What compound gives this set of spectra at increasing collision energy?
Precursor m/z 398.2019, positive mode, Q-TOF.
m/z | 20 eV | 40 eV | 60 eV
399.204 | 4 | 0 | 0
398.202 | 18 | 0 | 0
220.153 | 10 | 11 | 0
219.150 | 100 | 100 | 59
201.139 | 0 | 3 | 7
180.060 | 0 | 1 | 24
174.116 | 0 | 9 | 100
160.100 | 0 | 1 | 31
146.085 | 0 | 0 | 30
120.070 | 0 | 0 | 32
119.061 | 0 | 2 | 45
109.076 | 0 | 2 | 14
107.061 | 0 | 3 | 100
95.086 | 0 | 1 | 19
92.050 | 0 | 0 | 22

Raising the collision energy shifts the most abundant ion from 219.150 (C13H19N2O+) to 174.116 (C11H14N2+).
Q: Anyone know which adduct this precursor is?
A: [M+H]+
Q: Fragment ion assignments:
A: 219.150 C13H19N2O+, 180.060 C8H10N3S+, 174.116 C11H14N2+, 160.100 C10H12N2+, 146.085 C9H10N2+, 120.070 C7H8N2+, 119.061 C7H7N2+, 109.076 C6H9N2+
Q: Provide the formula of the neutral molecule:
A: C21H27N5OS
Q: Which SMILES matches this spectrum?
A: CCc1cc2c(NCc3ccc(N4CCCCC4CCO)nc3)ncnc2s1
